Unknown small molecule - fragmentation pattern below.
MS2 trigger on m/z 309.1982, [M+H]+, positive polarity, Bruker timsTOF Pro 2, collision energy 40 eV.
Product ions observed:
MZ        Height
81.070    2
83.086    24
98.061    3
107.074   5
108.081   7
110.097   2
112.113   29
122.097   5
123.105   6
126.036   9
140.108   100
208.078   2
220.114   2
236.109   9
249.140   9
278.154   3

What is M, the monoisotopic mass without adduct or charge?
308.1900
Annotated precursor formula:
C17H26FN2O2+
Annotate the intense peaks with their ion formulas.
249.140 C14H18FN2O+; 236.109 C13H15FNO2+; 140.108 C8H14NO+; 126.036 C6H5FNO+; 123.105 C8H13N+; 112.113 C7H14N+; 98.061 C5H8NO+; 83.086 C6H11+
Provide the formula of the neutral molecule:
C17H25FN2O2
Output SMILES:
CC(C)Oc1ccc(NC(=O)C2CCN(C)C(C)C2)c(F)c1
